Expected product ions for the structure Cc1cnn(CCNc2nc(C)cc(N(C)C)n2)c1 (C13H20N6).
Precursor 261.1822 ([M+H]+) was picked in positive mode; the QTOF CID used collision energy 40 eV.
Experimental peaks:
strong (>30%): 179.130
medium (5-30%): 136.087 109.076 107.061 95.061
weak (<5%): 163.098 138.103 135.080 119.060
